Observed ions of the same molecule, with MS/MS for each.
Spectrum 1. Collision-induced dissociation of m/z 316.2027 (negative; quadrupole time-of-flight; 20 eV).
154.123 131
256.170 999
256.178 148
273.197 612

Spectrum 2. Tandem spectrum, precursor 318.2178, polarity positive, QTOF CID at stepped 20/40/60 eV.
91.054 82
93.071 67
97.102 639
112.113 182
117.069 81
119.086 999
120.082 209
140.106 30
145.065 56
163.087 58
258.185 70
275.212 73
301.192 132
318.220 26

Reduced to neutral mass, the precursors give 317.2100 from 316.2027 as [M-H]-; 317.2105 from 318.2178 as [M+H]+.
FORMULA	C18H27N3O2
FRAGMENTS	from the [M-H]- precursor, 273.197 C17H25N2O-; 256.170 C17H22NO-; 154.123 C9H16NO-
NAME	3-(carbamoylamino)-N-cycloheptyl-3-(3-methylphenyl)propanamide
SMILES	Cc1cccc(C(CC(=O)NC2CCCCCC2)NC(N)=O)c1
